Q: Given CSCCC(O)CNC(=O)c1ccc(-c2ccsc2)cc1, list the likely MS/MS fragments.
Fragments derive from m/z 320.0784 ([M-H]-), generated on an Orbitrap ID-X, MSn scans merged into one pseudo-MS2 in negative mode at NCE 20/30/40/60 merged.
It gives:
major (over 30%) | 46.9955 [CH3S-], 56.9803 [C2HS-], 133.0118, 159.0272 [C10H7S-], 216.0485 [C12H10NOS-], 272.0744 [C15H14NO2S-], 320.0773 [C16H18NO2S2-]
moderate (5 to 30%) | 41.9983 [CNO-], 84.0090 [C3H2NO2-], 202.0328 [C11H8NOS-], 244.0429 [C13H10NO2S-], 270.0586
minor (up to 5%) | 187.0219 [C11H7OS-], 189.0378 [C11H9OS-], 214.0330 [C12H8NOS-]
